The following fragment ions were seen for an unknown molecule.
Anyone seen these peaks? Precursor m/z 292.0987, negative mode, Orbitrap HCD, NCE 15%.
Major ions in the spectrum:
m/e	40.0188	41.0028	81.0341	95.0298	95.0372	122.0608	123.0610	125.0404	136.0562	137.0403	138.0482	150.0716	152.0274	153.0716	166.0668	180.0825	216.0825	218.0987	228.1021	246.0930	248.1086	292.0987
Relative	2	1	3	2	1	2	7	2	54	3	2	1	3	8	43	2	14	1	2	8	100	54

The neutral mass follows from [M-H]- as 292.0987 + 1.0073 = 293.1060 Da.
16 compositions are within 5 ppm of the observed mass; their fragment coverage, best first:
C15H16FNO4 -1.2 ppm, 100%
C10H17ClFN5O2 +1.7 ppm, 100%
C9H17FN5O3P +2.3 ppm, 100%
C7H18ClF2N5O3 -2.2 ppm, 94%
Rather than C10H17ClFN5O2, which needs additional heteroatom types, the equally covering C15H16FNO4 is selected (-1.2 ppm, RDBE 8).
Assign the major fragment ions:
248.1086 C14H15FNO2-, loss of carbon dioxide (CO2)
246.0930 C14H13FNO2-, loss of formic acid (or H2O + CO) (CH2O2)
216.0825 C13H11FNO-, loss of C2H4O3
153.0716 C9H10FO-, loss of C6H5NO3
137.0403 C8H6FO-, loss of C7H9NO3
136.0562 C8H7FN-, loss of C7H8O4
123.0610 C8H8F-, loss of C7H7NO4
81.0341 C5H5O-, loss of C10H10FNO3
Fragment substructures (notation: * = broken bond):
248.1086 *c1ccc(CNC(C)c2ccc(OC)c(F)c2)o1
246.0930 *c1ccc(CNC(C)c2ccc(OC)c(F)c2)o1
216.0825 *c1ccc(CNC(C)c2ccc(*)c(F)c2)o1
153.0716 *C(C)c1ccc(OC)c(F)c1
The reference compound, COc1ccc(C(C)NCc2ccc(C(=O)O)o2)cc1F, has the formula C15H16FNO4.
